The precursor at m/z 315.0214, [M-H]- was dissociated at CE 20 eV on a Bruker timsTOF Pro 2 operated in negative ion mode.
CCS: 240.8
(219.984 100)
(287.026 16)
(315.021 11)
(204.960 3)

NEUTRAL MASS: 316.0285
CANDIDATE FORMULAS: C12H13ClN2O4S (+0.7 ppm), C11H5FN8OS (-1.4 ppm), C20H9ClO2 (-1.4 ppm), C12H10ClFN2O5 (+7.7 ppm), C12H13ClF4OS (-7.9 ppm); 90 CHNOPSFCl formulas within 10 ppm
FORMULA: C12H13ClN2O4S
FRAGMENTS: 287.026 C11H12ClN2O3S-; 219.984 C7H7ClNO3S-
SMILES: COc1ccc(S(=O)(=O)NCCc2cnoc2)cc1Cl
